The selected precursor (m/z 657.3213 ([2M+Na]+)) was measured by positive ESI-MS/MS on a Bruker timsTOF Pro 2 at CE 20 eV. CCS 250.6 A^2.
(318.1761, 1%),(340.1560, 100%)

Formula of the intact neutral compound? C15H27NO4S. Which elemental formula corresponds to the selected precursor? C30H54N2NaO8S2+. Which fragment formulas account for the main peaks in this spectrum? 340.1560 C15H27NNaO4S+.
